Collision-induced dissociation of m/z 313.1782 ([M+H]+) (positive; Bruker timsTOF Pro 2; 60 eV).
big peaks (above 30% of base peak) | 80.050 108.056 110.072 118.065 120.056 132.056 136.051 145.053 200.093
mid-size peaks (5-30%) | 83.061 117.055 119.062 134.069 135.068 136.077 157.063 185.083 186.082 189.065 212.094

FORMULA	C16H20N6O
SMILES	Cn1cc(-c2nn(C)cc2NC(=O)CCCn2cccc2)cn1
